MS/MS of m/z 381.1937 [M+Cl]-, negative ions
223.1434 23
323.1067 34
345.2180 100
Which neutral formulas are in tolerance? C13H27FN8O2 (+0.6 ppm), C10H28F2N8O3 (-2.7 ppm), C20H30N2O3 (-3.9 ppm); 10 CHNOPSFCl formulas within 5 ppm
Identify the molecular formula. C20H30N2O3
Structure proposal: O=C(NC1COCC1NC(=O)C1CCC=CCC1)C1CCC=CCC1
Instrument: Orbitrap ID-X
Energy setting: NCE 30
